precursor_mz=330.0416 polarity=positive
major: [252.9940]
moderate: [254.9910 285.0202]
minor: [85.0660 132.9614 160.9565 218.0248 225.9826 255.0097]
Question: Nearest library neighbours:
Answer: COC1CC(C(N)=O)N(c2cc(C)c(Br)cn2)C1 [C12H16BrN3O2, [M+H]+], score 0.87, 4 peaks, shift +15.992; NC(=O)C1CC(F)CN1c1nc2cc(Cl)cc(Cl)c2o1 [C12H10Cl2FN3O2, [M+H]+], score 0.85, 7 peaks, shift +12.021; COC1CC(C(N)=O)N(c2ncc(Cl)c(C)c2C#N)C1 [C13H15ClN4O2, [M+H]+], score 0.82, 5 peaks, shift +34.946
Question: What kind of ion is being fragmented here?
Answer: [M+H]+
Question: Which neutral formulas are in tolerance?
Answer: C13H13Cl2N3O3 (+2.8 ppm), C8H12F5NO5S (-4.0 ppm), C9H17Cl2F3NO2P (+5.2 ppm), C8H13ClFN5O4S (-5.3 ppm), C19H7NO5 (+5.8 ppm); 91 CHNOPSFCl formulas within 10 ppm
Question: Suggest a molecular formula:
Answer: C13H13Cl2N3O3
Question: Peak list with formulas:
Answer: 285.0202 C12H11Cl2N2O2+; 252.9940 C11H7Cl2N2O+
Question: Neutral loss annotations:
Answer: CH3NO (formamide (or NH3 + CO)) to 285.0202
Question: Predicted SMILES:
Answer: COC1CC(C(N)=O)N(c2nc3cc(Cl)cc(Cl)c3o2)C1
Question: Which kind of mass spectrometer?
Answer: Bruker timsTOF Pro 2
Question: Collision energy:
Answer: 40 eV
Question: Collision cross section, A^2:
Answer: 171.3
